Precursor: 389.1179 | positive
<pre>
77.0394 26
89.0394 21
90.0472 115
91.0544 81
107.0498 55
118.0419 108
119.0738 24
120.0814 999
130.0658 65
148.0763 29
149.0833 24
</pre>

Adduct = [M+H]+
Neutral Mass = 388.1093
Candidate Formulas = C19H20N2O5S (+3.4 ppm), C24H20O3S (-6.9 ppm), C13H25O11P (-7.3 ppm); 165 CHNOPSFCl formulas within 10 ppm
Formula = C19H20N2O5S
Precursor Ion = C19H21N2O5S+
Fragments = 130.0658 C9H8N+, 120.0814 C8H10N+, 118.0419 C8H6O+, 107.0498 C7H7O+, 91.0544 C7H7+, 90.0472 C7H6+
Smiles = c12ccccc1C(C(=O)O)N(S(=O)(=O)Cc1ccc(C(=O)NC)cc1)CC2
Instrument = Bruker timsTOF Pro 2
Collision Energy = 60 eV
